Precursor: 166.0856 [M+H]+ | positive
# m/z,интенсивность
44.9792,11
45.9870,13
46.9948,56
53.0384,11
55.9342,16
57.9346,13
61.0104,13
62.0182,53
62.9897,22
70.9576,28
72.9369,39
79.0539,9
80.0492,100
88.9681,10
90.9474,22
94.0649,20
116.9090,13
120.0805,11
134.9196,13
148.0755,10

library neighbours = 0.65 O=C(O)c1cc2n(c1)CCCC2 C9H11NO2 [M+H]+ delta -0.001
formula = C9H11NO2
smiles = O=C(O)c1ccn2c1CCCC2
instrument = Orbitrap ID-X
collision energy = NCE 60
